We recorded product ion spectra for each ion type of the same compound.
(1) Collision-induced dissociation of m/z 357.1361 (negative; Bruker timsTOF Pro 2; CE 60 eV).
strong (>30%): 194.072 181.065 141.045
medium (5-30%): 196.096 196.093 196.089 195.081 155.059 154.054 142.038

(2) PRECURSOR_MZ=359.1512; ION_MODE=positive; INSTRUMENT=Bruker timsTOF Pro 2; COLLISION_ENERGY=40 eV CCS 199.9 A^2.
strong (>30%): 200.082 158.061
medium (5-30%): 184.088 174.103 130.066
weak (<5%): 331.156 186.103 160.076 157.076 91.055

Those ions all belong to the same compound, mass 358.1434 from 357.1361 as [M-H]-, 358.1439 from 359.1512 as [M+H]+.
Q: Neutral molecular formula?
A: C21H18N4O2
Q: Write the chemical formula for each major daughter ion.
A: from the [M-H]- precursor, 155.059 C10H7N2-; 154.054 C10H6N2-; 141.045 C9H5N2-
Q: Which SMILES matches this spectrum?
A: Cc1ccc(-c2cc(C(=O)Nc3cccc(-c4nccn4C)c3)on2)cc1
Q: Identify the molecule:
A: N-[3-(1-methyl-1H-imidazol-2-yl)phenyl]-3-(4-methylphenyl)-1,2-oxazole-5-carboxamide
